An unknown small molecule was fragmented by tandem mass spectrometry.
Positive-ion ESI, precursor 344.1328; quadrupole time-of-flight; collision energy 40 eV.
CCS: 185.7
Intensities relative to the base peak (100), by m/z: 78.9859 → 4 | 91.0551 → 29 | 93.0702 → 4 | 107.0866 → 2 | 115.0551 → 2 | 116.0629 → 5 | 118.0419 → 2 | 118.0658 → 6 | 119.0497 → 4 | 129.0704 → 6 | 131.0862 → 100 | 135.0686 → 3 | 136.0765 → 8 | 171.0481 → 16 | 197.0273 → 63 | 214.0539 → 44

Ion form [M+H]+; neutral M computed as 344.1328 - 1.0073 = 343.1255.
Elemental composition C19H21NO3S (+3.8 ppm, RDBE 10), picked from 57 formulas within 10 ppm.
Breaking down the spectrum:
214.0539 C9H12NO3S+, loss of C10H10
197.0273 C9H9O3S+, loss of C10H13N
171.0481 C8H11O2S+, loss of C11H11NO
136.0765 C8H10NO+, loss of C11H12O2S
131.0862 C10H11+, loss of C9H11NO3S
129.0704 C10H9+, loss of C9H13NO3S
91.0551 C7H7+, loss of C12H15NO3S; benzyl/tropylium
What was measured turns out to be c1(C(=O)NC2(C)Cc3ccccc3C2)ccc(C)c(S(C)(=O)=O)c1, i.e. C19H21NO3S.
